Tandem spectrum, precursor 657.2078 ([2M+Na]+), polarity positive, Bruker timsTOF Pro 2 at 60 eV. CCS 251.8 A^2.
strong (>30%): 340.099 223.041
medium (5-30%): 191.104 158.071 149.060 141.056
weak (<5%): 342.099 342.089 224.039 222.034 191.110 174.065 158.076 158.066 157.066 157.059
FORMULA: C17H19NO3S
RDBE: 9
SMILES: COc1cc(C)c(C)cc1S(=O)(=O)N1CCc2ccccc21
